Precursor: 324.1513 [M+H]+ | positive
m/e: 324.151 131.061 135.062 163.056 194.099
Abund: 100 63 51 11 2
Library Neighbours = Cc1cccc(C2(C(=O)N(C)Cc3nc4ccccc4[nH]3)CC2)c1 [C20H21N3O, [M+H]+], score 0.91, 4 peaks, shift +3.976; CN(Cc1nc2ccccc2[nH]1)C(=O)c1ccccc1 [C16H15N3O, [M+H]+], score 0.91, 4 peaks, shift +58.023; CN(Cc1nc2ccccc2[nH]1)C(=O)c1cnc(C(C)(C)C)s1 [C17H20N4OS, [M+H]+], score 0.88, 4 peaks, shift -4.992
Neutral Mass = 323.1434
Formula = C19H18FN3O
Fragments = 163.056 C10H8FO+, 135.062 C9H8F+
Groups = amide; benzene ring; imidazole; aryl fluoride
Name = N-[(1H-1,3-benzodiazol-2-yl)methyl]-1-(4-fluorophenyl)-N-methylcyclopropane-1-carboxamide
Smiles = CN(Cc1nc2ccccc2[nH]1)C(=O)C1(c2ccc(F)cc2)CC1
Instrument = Bruker timsTOF Pro 2
Collision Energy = 20 eV
Ccs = 178.5
